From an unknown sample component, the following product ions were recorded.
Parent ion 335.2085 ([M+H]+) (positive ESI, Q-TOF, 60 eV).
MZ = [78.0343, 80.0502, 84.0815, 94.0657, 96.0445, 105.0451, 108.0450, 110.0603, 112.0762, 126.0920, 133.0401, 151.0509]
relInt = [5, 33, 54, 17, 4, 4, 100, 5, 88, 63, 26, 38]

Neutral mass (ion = [M+H]+): 335.2085 - 1.0073 = 334.2012 Da.
20 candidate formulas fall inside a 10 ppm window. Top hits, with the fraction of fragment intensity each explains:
C10H26N10OS +0.1 ppm, 93%
C17H26N4O3 +2.2 ppm, 100%
C11H27N8O2P +5.3 ppm, 84%
C10H23FN10O2 +6.8 ppm, 84%
C22H26N2O -9.8 ppm, 91%
The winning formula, C17H26N4O3, shows a +2.2 ppm deviation and RDBE 7.
Fragment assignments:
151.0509 C7H7N2O2+, loss of C10H20N2O
126.0920 C7H12NO+, loss of C10H15N3O2
112.0762 C6H10NO+, loss of C11H17N3O2
108.0450 C6H6NO+, loss of C11H21N3O2
84.0815 C5H10N+, loss of C12H17N3O3; tetrahydropyridinium (piperidine type)
Each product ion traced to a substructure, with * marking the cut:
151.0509 *Oc1ccc(CNC(*)=O)cn1
126.0920 *CCC(CC*)C(=O)NC
108.0450 *Cc1ccc(O*)nc1
84.0815 *C1CCN(*)CC1
We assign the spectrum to N4-methyl-N1-{[6-(propan-2-yloxy)pyridin-3-yl]methyl}piperidine-1,4-dicarboxamide, formula C17H26N4O3, SMILES CNC(=O)C1CCN(C(=O)NCc2ccc(OC(C)C)nc2)CC1.
